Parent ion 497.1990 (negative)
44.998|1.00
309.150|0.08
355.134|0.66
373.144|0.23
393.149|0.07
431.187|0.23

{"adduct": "[M+HCOO]-", "neutral_mass": "452.2010", "formula": "C24H30F2O6", "fragments": "431.187 C24H28FO6-", "class": "Steroids and steroid derivatives / Hydroxysteroids", "groups": "ketone, alcohol, steroid-type tetracycle", "smiles": "CC1(C)OC2CC3C4CC(F)C5=CC(=O)C=CC5(C)C4(F)C(O)CC3(C)C2(C(=O)CO)O1", "name": "Fluocinolone acetonide", "instrument": "Orbitrap ID-X", "collision_energy": "30% (normalized)"}
